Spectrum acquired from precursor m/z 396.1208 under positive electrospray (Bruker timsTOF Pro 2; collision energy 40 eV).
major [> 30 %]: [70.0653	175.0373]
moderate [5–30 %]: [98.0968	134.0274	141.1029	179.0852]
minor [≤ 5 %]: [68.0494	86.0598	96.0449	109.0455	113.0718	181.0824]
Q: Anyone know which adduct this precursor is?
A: [M+H]+
Q: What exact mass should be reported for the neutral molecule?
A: 395.1127
Q: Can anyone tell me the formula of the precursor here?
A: C15H21F3N3O4S+
Q: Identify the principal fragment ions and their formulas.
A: 179.0852 C6H15N2O2S+, 175.0373 C8H6F3O+, 70.0653 C4H8N+
Q: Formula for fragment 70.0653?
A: C4H8N+
Q: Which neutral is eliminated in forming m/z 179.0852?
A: C9H6F3NO2
Q: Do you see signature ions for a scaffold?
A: 70.0653 = pyrrolinium (proline/pyrrolidine immonium)
Q: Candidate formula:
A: C15H20F3N3O4S
Q: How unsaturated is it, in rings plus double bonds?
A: 6
Q: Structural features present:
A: sulfonamide, urea, benzene ring, pyrrolidine, trifluoromethyl
Q: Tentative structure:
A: CCNS(=O)(=O)C1CCN(C(=O)NCc2ccc(OC(F)(F)F)cc2)C1
